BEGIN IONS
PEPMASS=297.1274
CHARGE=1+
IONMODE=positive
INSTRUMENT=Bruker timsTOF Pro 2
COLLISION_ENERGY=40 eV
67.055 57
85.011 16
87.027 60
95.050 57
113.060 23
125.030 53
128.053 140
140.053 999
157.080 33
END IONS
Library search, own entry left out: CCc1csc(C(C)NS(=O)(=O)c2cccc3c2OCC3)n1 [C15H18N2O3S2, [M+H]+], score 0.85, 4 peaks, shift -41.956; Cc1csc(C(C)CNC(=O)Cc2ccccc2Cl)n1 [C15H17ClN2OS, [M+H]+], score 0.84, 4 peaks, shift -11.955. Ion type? [M+H]+. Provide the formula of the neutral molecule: C14H20N2O3S. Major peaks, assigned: 157.080 C7H13N2S+, 140.053 C7H10NS+, 128.053 C6H10NS+, 125.030 C6H7NS+, 95.050 C6H7O+, 67.055 C5H7+. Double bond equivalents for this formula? 6. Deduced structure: CCc1cnc(CCNC(=O)C2CCC(C(=O)O)C2)s1.
